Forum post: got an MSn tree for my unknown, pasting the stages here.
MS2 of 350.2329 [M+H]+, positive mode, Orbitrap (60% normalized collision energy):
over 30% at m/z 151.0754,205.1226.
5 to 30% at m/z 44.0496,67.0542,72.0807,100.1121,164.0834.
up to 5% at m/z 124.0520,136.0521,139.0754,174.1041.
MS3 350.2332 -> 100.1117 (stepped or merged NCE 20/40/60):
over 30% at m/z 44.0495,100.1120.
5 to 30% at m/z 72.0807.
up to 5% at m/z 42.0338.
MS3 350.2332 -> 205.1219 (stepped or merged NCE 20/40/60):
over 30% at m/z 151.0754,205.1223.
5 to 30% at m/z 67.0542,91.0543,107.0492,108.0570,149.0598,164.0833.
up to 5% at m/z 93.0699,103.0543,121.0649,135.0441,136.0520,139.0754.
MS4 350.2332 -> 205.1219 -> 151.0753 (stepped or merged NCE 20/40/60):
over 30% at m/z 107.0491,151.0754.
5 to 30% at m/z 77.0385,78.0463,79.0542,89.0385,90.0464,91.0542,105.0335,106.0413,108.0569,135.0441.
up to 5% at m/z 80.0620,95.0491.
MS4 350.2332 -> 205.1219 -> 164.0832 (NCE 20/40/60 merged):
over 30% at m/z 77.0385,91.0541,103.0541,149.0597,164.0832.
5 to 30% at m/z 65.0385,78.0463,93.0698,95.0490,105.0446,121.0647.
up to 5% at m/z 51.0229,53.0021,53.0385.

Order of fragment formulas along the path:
C20H32NO4+ -(C14H18O4)-> C6H14N+
C20H32NO4+ -(C7H15NO2)-> C13H17O2+ -(C4H6)-> C9H11O2+
C20H32NO4+ -(C7H15NO2)-> C13H17O2+ -(C3H5)-> C10H12O2+
Which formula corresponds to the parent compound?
C20H31NO4
SMILES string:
CCN(CC)CCOC(=O)C1(c2ccc(OC)c(OC)c2)CCCC1
